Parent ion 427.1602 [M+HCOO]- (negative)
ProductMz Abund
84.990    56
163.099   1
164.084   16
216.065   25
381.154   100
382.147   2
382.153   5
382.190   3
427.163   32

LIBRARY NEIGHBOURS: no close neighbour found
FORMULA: C18H21F3N4O2
PRECURSOR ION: C19H22F3N4O4-
FRAGMENTS: 381.154 C18H20F3N4O2-; 216.065 C10H9F3NO-; 84.990 CF3O-
NEUTRAL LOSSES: CH2O2 (formic acid from the adduct) to 381.154
SMILES: Cc1nn(C)cc1C(C)NC(=O)NC1(c2cccc(OC(F)(F)F)c2)CC1
INSTRUMENT: Bruker timsTOF Pro 2
COLLISION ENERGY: stepped 20/40/60 eV
CCS: 214.6
